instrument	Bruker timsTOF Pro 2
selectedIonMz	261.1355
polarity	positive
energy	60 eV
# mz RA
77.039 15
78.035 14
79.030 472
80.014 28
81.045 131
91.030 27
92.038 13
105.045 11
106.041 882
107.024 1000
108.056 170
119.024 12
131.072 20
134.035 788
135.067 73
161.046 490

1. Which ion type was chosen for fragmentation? [M+H]+
2. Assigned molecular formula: C13H16N4O2
3. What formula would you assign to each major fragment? 161.046 C7H5N4O+, 135.067 C6H7N4+
4. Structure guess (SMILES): CC(O)(C(=O)Nc1ccc2nncn2c1)C1CCC1
